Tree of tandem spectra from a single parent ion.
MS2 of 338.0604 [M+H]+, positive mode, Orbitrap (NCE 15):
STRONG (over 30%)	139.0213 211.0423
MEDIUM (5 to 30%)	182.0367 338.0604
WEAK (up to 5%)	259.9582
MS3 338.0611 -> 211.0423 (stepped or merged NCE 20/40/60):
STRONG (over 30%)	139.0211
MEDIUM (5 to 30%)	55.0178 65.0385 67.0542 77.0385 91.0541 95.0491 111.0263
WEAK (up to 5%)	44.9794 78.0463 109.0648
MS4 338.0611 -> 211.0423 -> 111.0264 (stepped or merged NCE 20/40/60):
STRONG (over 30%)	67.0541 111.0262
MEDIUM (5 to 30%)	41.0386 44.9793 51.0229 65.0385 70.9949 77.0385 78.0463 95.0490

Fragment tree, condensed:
C16H17ClNO3S+ -(C6H6ClN)-> C10H11O3S+ -(C4H4O3)-> C6H7S+
formula	C16H16ClNO3S
name	N-(4-chlorophenyl)-3-[(4-methylphenyl)sulfonyl]propanamide
smiles	Cc1ccc(S(=O)(=O)CCC(=O)Nc2ccc(Cl)cc2)cc1
